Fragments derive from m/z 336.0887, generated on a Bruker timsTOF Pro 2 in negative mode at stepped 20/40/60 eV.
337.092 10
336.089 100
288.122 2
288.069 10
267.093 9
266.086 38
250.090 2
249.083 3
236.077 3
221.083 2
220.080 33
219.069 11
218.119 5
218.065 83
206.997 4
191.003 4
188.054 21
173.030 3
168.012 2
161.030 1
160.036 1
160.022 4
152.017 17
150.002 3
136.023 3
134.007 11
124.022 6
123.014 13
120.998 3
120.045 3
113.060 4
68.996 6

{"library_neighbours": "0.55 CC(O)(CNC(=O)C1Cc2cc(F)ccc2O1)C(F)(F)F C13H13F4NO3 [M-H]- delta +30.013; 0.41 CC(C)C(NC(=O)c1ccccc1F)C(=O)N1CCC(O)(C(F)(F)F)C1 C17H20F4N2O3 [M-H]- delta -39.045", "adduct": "[M-H]-", "candidate_formulas": "C14H18F3NO3S (+0.1 ppm), C12H17F6NOS (+7.3 ppm), C10H18F3NO8 (-7.3 ppm); 77 CHNOPSFCl formulas within 10 ppm", "formula": "C14H18F3NO3S", "smiles": "c1cccc(S(=O)C(F)(F)F)c1NCC1(CO)CCOCC1"}
